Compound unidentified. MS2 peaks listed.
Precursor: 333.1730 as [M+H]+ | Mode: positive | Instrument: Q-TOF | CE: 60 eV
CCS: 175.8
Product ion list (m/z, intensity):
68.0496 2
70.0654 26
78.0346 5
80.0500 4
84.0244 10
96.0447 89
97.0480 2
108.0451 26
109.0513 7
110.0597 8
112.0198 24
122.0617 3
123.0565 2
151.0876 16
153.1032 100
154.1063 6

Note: [M+H]+ assumed; M = 333.1730 - 1.0073 = 332.1657 Da.
Mass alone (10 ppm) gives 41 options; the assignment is C17H21FN4O2, error +2.6 ppm, RDBE 9.
Top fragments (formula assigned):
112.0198 C5H3FNO+, loss of C12H19N3O
110.0597 C6H8NO+, loss of C11H14FN3O
96.0447 C5H6NO+, loss of C12H16FN3O
84.0244 C4H3FN+, loss of C13H19N3O2
80.0500 C5H6N+, loss of C12H16FN3O2
70.0654 C4H8N+, loss of C13H14FN3O2; pyrrolinium (proline/pyrrolidine immonium)
Fragment-to-structure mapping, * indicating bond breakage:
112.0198 *C(=O)c1cc(F)c[nH]1
110.0597 *Cc1cc(O*)ccn1
96.0447 *C(=O)N1CCC(*)C1
84.0244 *c1cc(F)c[nH]1
Compound: [(4-{[1-(4-fluoro-1H-pyrrole-2-carbonyl)pyrrolidin-3-yl]oxy}pyridin-2-yl)methyl]dimethylamine. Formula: C17H21FN4O2. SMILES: CN(C)Cc1cc(OC2CCN(C(=O)c3cc(F)c[nH]3)C2)ccn1.
